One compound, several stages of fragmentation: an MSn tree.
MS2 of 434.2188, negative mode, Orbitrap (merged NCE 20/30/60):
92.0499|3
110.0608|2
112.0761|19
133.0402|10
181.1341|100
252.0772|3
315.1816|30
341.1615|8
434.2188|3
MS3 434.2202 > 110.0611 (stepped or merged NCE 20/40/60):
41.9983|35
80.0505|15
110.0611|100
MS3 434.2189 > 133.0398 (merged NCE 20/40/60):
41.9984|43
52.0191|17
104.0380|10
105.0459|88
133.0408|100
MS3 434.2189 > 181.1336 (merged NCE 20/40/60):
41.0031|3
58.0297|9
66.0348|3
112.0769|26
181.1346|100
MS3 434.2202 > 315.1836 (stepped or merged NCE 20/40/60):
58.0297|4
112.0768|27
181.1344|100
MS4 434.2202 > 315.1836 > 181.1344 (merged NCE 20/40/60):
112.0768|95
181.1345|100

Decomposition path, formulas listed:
C24H28N5O3- -(C18H20N4O2)-> C6H8NO-
C24H28N5O3- -(C17H23N3O2)-> C7H5N2O-
C24H28N5O3- -(C14H11N3O2)-> C10H17N2O-
C24H28N5O3- -(C7H5NO)-> C17H23N4O2- -(C7H6N2O)-> C10H17N2O-
- How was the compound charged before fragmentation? [M-H]-
- Formula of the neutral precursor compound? C24H29N5O3
- Proper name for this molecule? N3-(CYCLOPROPYLMETHYL)-N1-{4-[(PHENYLCARBAMOYL)AMINO]PHENYL}PIPERIDINE-1,3-DICARBOXAMIDE
- Canonical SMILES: O=C(Nc1ccccc1)Nc1ccc(NC(=O)N2CCCC(C(=O)NCC3CC3)C2)cc1
